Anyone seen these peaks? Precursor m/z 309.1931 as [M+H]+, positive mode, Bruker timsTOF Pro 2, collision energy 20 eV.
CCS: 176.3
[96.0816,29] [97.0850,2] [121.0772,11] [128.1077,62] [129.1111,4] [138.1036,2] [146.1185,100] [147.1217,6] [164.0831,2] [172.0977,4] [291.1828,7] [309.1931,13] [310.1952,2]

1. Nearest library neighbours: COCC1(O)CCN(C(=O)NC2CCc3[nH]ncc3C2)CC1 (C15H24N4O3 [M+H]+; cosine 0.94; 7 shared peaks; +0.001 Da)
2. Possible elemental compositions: C15H24N4O3 (+3.2 ppm), C14H28O7 (+7.5 ppm), C12H28N4O3S (-7.7 ppm), C10H22F2N8O (-8.6 ppm), C20H24N2O (-9.9 ppm); 15 CHNOPSFCl formulas within 10 ppm
3. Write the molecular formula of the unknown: C15H24N4O3
4. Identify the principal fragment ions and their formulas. 291.1828 C15H23N4O2+, 172.0977 C8H14NO3+, 146.1185 C7H16NO2+, 128.1077 C7H14NO+, 121.0772 C7H9N2+, 96.0816 C6H10N+
5. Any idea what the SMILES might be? COCC1(O)CCN(C(=O)NC2CCc3cn[nH]c3C2)CC1
